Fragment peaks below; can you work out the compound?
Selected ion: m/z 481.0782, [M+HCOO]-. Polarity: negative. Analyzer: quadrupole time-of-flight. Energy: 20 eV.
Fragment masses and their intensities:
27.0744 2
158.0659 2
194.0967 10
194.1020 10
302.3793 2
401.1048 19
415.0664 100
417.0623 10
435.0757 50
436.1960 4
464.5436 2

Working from [M+HCOO]-: M = 481.0782 - 44.9982 = 436.0800 Da.
Elemental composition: C20H22BrFN2O3, +0.5 ppm, RDBE 10.
Major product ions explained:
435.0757 C20H21BrFN2O3-, loss of formic acid from the adduct (CH2O2)
415.0664 C20H20BrN2O3-, loss of CH3FO2
Annotation: COc1ccc(CNC(=O)C(c2ccccc2F)N2CCOCC2)cc1Br, C20H22BrFN2O3
